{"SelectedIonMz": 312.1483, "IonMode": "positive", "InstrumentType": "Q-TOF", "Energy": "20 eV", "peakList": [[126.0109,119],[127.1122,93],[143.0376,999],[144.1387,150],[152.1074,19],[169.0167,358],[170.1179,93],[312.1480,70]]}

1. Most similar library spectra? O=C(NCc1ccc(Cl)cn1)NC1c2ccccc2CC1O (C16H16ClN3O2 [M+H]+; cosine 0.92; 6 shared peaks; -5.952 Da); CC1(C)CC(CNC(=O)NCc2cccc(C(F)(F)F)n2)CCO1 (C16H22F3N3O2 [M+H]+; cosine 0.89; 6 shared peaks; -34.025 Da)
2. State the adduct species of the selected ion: [M+H]+
3. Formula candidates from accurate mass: C13H27ClNO3P (-2.2 ppm), C11H15F2N9 (-2.6 ppm), C15H22ClN3O2 (+3.1 ppm), C10H23Cl2N7 (+5.9 ppm), C12H26ClN3O2S (-7.7 ppm); 30 CHNOPSFCl formulas within 10 ppm
4. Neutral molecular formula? C15H22ClN3O2
5. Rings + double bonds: 6
6. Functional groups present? urea, pyridine, aryl chloride
7. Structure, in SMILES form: C1CCC(CCCNC(=O)NCc2ccc(Cl)cn2)OC1
